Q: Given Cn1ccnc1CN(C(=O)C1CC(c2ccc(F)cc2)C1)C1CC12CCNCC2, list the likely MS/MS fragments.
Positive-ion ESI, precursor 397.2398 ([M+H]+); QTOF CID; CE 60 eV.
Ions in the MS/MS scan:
ABUNDANT, > 30 %	95.0611, 109.0456
LESS ABUNDANT, 5–30 %	83.0614, 110.0972, 129.0707, 134.0530, 149.0769
LOW ABUNDANCE, ≤ 5 %	96.0813, 108.0810, 147.0612
